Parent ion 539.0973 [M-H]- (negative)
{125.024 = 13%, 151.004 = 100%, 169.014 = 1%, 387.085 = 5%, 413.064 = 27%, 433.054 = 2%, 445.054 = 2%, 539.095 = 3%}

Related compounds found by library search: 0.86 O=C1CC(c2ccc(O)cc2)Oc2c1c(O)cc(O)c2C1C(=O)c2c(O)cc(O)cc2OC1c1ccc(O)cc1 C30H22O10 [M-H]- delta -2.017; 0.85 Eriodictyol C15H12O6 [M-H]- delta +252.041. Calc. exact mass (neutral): 540.1056. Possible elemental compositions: C23H29Cl2F2O6P (-0.2 ppm), C19H26Cl2F4N2O7 (-1.4 ppm), C30H20O10 (-2.0 ppm); 367 CHNOPSFCl formulas within 5 ppm. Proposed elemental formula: C30H20O10. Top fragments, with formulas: 151.004 C7H3O4-, 125.024 C6H5O3-. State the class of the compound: Biflavonoids and polyflavonoids. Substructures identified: ketone; phenol; benzene ring. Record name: Volkensiflavone. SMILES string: O=C1c2c(O)cc(O)cc2OC(c2ccc(O)cc2)C1c1c(O)cc(O)c2c(=O)cc(-c3ccc(O)cc3)oc12. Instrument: Orbitrap ID-X. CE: NCE 20.
